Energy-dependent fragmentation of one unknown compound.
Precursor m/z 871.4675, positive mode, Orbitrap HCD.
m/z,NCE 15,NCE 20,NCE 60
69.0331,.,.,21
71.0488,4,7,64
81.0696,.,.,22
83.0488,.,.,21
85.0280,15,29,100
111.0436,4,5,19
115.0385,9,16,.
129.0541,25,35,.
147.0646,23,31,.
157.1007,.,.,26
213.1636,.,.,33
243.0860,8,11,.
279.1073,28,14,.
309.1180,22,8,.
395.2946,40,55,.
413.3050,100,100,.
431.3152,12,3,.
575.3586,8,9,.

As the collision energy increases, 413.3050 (C27H41O3+) gives way to 85.0280 (C4H5O2+) as the dominant ion.
How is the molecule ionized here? [M+H]+
Annotated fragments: 431.3152 C27H43O4+, 413.3050 C27H41O3+, 395.2946 C27H39O2+, 147.0646 C6H11O4+, 129.0541 C6H9O3+, 115.0385 C5H7O3+, 111.0436 C6H7O2+, 85.0280 C4H5O2+
Give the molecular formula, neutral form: C44H70O17
Class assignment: Steroids and steroid derivatives
Metabolite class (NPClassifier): Terpenoids / Steroids
Enter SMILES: CC1CCC2(OC1)OC1CC3C4CC=C5CC(OC6OC(CO)C(OC7OC(CO)C(O)C7O)C(O)C6OC6OC(C)C(O)C(O)C6O)CCC5(C)C4CCC3(C)C1(O)C2C
Name: PolyphyllinH
